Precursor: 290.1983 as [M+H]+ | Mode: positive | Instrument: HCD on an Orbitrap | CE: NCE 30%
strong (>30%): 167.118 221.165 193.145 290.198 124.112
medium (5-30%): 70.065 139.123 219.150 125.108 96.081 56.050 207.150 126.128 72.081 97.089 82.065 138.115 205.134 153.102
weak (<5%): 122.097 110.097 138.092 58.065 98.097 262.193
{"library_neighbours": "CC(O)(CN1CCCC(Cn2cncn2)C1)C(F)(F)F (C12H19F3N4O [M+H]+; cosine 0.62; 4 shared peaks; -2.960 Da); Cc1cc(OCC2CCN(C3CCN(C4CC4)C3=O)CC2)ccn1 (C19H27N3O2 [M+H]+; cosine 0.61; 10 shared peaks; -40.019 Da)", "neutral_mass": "289.1903", "formula": "C15H23N5O", "fragments": "221.165 C13H21N2O+; 193.145 C10H17N4+; 167.118 C9H15N2O+; 124.112 C8H14N+; 70.065 C4H8N+", "rdbe": "7", "smiles": "O=C1C(N2CCCC(Cn3ccnn3)C2)CCN1C1CC1"}
